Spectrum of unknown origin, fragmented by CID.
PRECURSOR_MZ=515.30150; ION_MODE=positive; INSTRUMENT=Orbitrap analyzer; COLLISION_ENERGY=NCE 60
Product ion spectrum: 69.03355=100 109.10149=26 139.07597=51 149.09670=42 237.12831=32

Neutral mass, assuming [M+H-H2O]+: 515.30150 + 17.0033 = 532.3048 Da.
My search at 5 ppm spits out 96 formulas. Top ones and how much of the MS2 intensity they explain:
C31H40N4O4 -0.3 ppm, 100%
C31H48O3S2 +0.6 ppm, 100%
C30H44O8 +2.2 ppm, 100%
Fragment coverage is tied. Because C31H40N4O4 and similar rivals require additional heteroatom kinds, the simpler C30H44O8 is chosen (+2.2 ppm; RDBE 9).
The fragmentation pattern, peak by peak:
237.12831 C17H17O+, loss of C13H26O6
149.09670 C10H13O+, loss of C20H30O6
139.07597 C8H11O2+, loss of C22H32O5
109.10149 C8H13+, loss of C22H30O7
69.03355 C4H5O+, loss of C26H38O6
Portions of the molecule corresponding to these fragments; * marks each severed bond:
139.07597 *C(=O)C(C)CC(=O)CC(*)C
Class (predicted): Prenol lipids
The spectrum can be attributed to Ganoderic Acid G, C30H44O8, CC(CC(=O)CC(C)C1CC(=O)C2(C)C3=C(C(=O)C(O)C12C)C1(C)CCC(O)C(C)(C)C1CC3O)C(=O)O.
